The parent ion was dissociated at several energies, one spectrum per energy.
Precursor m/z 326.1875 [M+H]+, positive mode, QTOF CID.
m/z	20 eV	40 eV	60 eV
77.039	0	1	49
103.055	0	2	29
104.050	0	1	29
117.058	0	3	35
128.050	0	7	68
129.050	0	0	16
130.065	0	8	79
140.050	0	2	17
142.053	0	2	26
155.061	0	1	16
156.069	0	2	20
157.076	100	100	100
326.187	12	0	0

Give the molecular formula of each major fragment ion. 157.076 C10H9N2+; 156.069 C10H8N2+; 155.061 C10H7N2+; 142.053 C9H6N2+; 140.050 C10H6N+; 130.065 C9H8N+; 128.050 C9H6N+; 117.058 C8H7N+
So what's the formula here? C19H23N3O2
Proposed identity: 1-[(1-phenyl-1H-pyrazol-4-yl)methyl]-octahydro-1H-indole-2-carboxylic acid
Structure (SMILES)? O=C(O)C1CC2CCCCC2N1Cc1cnn(-c2ccccc2)c1
